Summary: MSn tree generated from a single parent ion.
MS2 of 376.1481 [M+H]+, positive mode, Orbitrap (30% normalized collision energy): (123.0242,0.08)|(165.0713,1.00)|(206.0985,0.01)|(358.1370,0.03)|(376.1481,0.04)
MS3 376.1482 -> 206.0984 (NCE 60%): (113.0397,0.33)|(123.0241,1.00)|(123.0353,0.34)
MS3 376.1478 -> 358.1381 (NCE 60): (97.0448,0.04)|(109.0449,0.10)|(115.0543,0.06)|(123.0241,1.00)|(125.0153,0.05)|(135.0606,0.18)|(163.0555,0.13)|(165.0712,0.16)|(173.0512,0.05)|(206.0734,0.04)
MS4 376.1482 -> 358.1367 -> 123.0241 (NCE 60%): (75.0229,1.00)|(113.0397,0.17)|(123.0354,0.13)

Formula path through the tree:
C21H24ClFNO2+ -(C9H11ClO)-> C12H13FNO+
C21H24ClFNO2+ -(H2O)-> C21H22ClFNO+ -(C14H18ClN)-> C7H4FO+
1. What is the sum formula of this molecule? C21H23ClFNO2
2. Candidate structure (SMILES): O=C(CCCN1CCC(O)(c2ccc(Cl)cc2)CC1)c1ccc(F)cc1
3. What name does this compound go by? haloperidol
